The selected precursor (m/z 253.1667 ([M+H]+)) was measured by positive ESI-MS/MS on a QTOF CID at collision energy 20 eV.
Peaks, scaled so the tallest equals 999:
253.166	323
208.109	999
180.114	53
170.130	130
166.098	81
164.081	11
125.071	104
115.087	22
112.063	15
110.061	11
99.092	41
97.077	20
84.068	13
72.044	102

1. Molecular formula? C12H20N4O2
2. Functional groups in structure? tertiary amine; urea; piperazine
3. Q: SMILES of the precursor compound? Cc1cc(CN2CCN(C(=O)N(C)C)CC2)no1
